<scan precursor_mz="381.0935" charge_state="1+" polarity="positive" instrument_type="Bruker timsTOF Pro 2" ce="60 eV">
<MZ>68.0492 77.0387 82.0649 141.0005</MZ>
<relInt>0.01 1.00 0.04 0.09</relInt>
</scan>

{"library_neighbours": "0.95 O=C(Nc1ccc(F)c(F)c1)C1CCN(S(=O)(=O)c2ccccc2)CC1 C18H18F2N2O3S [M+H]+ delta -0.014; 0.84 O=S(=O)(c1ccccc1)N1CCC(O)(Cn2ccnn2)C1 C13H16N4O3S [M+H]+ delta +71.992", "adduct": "[M+H]+", "formula": "C17H20N2O4S2", "fragments": "141.0005 C6H5O2S+, 82.0649 C5H8N+, 77.0387 C6H5+", "smiles": "O=S(=O)(NC1CCN(S(=O)(=O)c2ccccc2)CC1)c1ccccc1"}
